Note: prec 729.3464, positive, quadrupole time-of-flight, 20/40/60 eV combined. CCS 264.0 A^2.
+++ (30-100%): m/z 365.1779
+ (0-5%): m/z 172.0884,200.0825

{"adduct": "[2M+H]+", "neutral_mass": "364.1699", "formula": "C21H21FN4O", "precursor_ion": "C42H43F2N8O2+", "groups": "amide, benzene ring, aryl fluoride", "smiles": "c1c(F)cc2c(c1C)N(C(=O)Cc1nnc(-c3ccccc3)n1C)CCC2"}
